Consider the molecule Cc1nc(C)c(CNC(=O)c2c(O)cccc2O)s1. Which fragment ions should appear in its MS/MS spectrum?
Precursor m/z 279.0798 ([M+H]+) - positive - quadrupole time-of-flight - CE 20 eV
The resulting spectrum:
114.0376 35 C5H8NS+
126.0376 53 C6H8NS+
143.0643 999 C6H11N2S+
145.0602 48
279.0804 985 C13H15N2O3S+
CCS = 165.6
